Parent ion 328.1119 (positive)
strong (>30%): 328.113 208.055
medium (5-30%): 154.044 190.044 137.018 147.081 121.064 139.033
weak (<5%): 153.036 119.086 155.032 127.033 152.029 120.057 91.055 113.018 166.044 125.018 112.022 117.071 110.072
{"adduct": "[M+H]+", "candidate_formulas": "C17H17N3O2S (+1.5 ppm), C14H18FN3O3S (-2.0 ppm), C12H17F4N3OS (+5.4 ppm), C11H17ClF3N5O (-8.4 ppm), C14H19Cl2N5 (+8.8 ppm); 56 CHNOPSFCl formulas within 10 ppm", "formula": "C17H17N3O2S", "fragments": "208.055 C9H10N3OS+, 190.044 C9H8N3S+, 154.044 C6H8N3S+, 147.081 C10H11O+, 121.064 C8H9O+, 119.086 C9H11+", "smiles": "Cc1ccc2c(c1)CCC(c1nc(-c3c(C)nsc3C)no1)O2", "instrument": "Bruker timsTOF Pro 2", "collision_energy": "20/40/60 eV combined", "ccs": "181.3"}
